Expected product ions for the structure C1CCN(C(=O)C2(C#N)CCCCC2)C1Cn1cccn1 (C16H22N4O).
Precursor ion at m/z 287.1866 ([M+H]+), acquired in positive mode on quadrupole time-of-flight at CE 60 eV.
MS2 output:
- +++ (> 30 %): 79.055 81.070
- ++ (5–30 %): 77.039 84.081 91.055 93.058 108.081 219.149
- + (≤ 5 %): 67.054 80.050 82.065 122.097 163.087
CCS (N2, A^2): 170.4
